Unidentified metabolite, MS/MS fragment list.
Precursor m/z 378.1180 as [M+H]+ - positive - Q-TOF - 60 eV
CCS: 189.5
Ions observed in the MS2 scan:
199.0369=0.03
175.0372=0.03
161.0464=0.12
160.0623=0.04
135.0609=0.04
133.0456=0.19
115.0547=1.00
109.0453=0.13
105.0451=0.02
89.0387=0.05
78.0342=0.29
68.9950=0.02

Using [M+H]+, the arithmetic 378.1180 - 1.0073 gives 377.1107 Da for M.
Elemental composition C17H14F3N5O2 (+2.0 ppm, RDBE 12), picked from 120 formulas within 10 ppm.
Product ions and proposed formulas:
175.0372 C8H6F3O+, loss of C9H9N5O
160.0623 C7H6N5+, loss of C10H9F3O2
115.0547 C9H7+, loss of C8H8F3N5O2
Substructure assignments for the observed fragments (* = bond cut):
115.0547 *c1ccc(C2(*)CC2)cc1
Solution: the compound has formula C17H14F3N5O2 and SMILES Cn1nnc2c(C(=O)NC3(c4ccc(OC(F)(F)F)cc4)CC3)ccnc21.
